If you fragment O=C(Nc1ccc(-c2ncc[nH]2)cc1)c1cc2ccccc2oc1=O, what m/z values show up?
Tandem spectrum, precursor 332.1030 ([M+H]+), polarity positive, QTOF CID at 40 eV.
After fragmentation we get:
M/Z	RA	label
173.024	1.00	C10H5O3+
186.067	0.46	C10H8N3O+
314.093	0.06	C19H12N3O2+
161.071	0.05
159.079	0.04
332.104	0.03	C19H14N3O3+
101.039	0.03	C8H5+
145.029	0.03	C9H5O2+
Collision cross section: 184.7
